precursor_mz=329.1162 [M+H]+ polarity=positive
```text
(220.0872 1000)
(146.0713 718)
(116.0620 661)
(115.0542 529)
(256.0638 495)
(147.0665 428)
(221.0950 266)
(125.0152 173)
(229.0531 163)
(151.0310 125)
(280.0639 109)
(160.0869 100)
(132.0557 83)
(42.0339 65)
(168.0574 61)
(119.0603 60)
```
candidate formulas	C17H17ClN4O (-0.5 ppm), C13H18FN4O3P (-3.4 ppm), C12H17ClF4N4 (+3.5 ppm), C7H17F5N6OS (-4.7 ppm); 33 CHNOPSFCl formulas within 5 ppm
formula	C17H17ClN4O
fragments	151.0310 C9H8Cl+, 147.0665 C7H7N4+, 125.0152 C7H6Cl+, 116.0620 C9H8+, 115.0542 C9H7+
diagnostic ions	125.0152 = chlorobenzyl
groups	methoxy, benzene ring, pyridine, pyrimidine, aryl chloride
smiles	COC(C)(CNc1ncnc2cnccc12)c1cccc(Cl)c1
instrument	Orbitrap ID-X
collision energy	NCE 60%
